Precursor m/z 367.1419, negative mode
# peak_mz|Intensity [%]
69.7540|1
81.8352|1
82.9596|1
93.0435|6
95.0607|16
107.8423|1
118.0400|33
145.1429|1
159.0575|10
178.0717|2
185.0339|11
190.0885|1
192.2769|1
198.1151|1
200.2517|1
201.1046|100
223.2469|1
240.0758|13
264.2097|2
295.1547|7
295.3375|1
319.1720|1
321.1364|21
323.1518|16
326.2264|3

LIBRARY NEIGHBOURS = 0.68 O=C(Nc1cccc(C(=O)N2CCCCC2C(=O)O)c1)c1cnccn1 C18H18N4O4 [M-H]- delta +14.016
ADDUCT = [M-H]-
FORMULA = C19H20N4O4
SMILES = Cc1nccc(C(=O)Nc2cccc(C(=O)N3CCCCC3C(=O)O)c2)n1
INSTRUMENT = Bruker timsTOF Pro 2
COLLISION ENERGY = 40 eV
CCS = 198.9
